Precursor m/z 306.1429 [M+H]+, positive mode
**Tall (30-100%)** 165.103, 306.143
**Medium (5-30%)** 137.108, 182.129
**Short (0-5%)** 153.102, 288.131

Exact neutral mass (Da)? 305.1351. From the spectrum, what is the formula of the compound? C13H18F3N3O2. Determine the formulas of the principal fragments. 182.129 C9H16N3O+. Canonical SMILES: CCc1n[nH]c(=O)c(CNC(=O)C(C)C(F)(F)F)c1CC. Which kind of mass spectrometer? Bruker timsTOF Pro 2. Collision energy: 20 eV. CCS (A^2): 163.4.
